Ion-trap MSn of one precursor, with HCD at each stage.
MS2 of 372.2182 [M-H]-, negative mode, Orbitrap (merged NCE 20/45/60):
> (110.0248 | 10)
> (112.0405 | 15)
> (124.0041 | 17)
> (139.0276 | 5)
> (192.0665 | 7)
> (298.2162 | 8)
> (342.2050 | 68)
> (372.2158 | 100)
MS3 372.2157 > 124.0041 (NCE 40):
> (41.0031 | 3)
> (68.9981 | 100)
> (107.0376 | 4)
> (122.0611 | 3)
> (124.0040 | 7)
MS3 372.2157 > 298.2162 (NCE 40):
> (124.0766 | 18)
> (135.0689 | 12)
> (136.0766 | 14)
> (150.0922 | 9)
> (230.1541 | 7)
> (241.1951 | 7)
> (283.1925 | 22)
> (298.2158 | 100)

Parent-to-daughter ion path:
C22H30NO4- -(C17H28O)-> C5H2NO3-
C22H30NO4- -(C2H2O3)-> C20H28NO-
Formula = C22H31NO4
Name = Equisetin
Smiles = CC=CC1C=CC2CC(C)CCC2C1(C)C(O)=C1C(=O)C(CO)N(C)C1=O
Main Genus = Gibberella
